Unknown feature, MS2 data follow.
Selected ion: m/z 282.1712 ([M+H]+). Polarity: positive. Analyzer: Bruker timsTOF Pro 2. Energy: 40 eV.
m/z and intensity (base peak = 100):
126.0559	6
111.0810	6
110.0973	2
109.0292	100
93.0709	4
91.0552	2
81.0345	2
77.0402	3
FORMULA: C15H23NO4
RDBE: 5
GROUPS: amide, alcohol, furan
SMILES: CCOC1CC(CO)(NC(=O)c2occc2C)C1(C)C
